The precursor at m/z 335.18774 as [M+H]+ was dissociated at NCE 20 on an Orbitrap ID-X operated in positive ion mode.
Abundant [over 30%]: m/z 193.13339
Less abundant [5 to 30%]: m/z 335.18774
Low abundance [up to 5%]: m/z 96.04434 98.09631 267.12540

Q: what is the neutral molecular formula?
C17H23FN4O2
Functional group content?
tertiary amine, piperidine, pyrimidine, aryl fluoride
Structure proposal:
Cc1cc(CN2CCC(COc3nc(C)nc(C)c3F)CC2)on1
